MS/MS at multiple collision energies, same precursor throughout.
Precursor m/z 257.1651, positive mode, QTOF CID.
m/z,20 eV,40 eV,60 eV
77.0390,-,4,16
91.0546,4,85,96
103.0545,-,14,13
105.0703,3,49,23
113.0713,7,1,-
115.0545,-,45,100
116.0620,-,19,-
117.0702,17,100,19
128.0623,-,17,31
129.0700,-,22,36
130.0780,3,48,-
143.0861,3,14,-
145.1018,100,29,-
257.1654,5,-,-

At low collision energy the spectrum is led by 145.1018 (C11H13+); at high energy, 115.0545 (C9H7+) takes over.
Which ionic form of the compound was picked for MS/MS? [M+H]+. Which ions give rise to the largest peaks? 145.1018 C11H13+; 143.0861 C11H11+; 130.0780 C10H10+; 129.0700 C10H9+; 128.0623 C10H8+; 117.0702 C9H9+; 116.0620 C9H8+; 115.0545 C9H7+. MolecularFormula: C16H20N2O. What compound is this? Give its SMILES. Cc1cc(CNC2CC(C)(c3ccccc3)C2)on1.
